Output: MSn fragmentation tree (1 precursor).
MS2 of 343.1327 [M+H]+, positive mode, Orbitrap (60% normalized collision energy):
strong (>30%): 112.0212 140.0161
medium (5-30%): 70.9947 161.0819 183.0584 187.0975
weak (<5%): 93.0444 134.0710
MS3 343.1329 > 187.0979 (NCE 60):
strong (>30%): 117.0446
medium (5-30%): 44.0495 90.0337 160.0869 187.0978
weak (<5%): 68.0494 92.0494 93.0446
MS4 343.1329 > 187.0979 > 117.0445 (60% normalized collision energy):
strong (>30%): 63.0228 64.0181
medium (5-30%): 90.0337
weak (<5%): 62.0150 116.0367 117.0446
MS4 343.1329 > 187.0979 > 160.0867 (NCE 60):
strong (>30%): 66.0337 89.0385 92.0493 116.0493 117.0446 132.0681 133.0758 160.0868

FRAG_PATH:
C16H19N6OS+ -(C6H8N2OS)-> C10H11N4+ -(CHN)-> C9H10N3+
Formula: C16H18N6OS
Smiles: Cc1nc(C)c(C(=O)NCCNc2cc(-n3cccc3)ncn2)s1
